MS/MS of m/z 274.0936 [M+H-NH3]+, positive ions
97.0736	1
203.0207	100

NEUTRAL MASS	290.1123
FORMULA	C12H22N2O2S2
FRAGMENTS	203.0207 C8H11O2S2+
SMILES	CC(C)(N)CNS(=O)(=O)c1ccc(C(C)(C)C)s1
INSTRUMENT	Bruker timsTOF Pro 2
COLLISION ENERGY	20 eV
CCS	163.2
